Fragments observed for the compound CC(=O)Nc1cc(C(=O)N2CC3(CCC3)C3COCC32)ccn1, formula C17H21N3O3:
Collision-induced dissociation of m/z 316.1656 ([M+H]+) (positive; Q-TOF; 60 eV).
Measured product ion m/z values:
major	246.124 [C13H16N3O2+]	95.061 [C5H7N2+]	123.056 [C6H7N2O+]	93.045 [C5H5N2+]	94.053 [C5H6N2+]	121.041 [C6H5N2O+]
moderate	78.034 [C5H4N+]	176.083 [C9H10N3O+]	134.072 [C7H8N3+]	91.055 [C7H7+]	135.056 [C7H7N2O+]	274.155 [C15H20N3O2+]	117.045 [C7H5N2+]	163.051 [C8H7N2O2+]	124.077 [C7H10NO+]	106.029 [C6H4NO+]	79.055 [C6H7+]	93.071 [C7H9+]	180.103 [C10H14NO2+]
minor	162.067 [C8H8N3O+]
Ion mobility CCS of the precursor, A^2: 180.9
